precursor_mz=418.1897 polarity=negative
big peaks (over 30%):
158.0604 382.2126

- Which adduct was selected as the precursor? [M+Cl]-
- Possible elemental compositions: C20H31F2N3S (-1.0 ppm), C22H29N3O3 (-1.5 ppm), C16H35Cl2N5O (-4.1 ppm), C20H28F3N3O (+4.8 ppm); 23 CHNOPSFCl formulas within 5 ppm
- Formula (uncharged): C22H29N3O3
- Annotated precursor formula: C22H29ClN3O3-
- Major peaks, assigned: 382.2126 C22H28N3O3-; 158.0604 C10H8NO-
- Neutral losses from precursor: ClH (hydrogen chloride) to 382.2126
- Which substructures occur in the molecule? amide, tertiary amine, benzene ring, pyridine, morpholine
- Compound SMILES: O=C(Cn1ccc(=O)c2ccccc21)NCC1(N2CCOCC2)CCCCC1
- Instrument: Orbitrap ID-X
- Energy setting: NCE 30
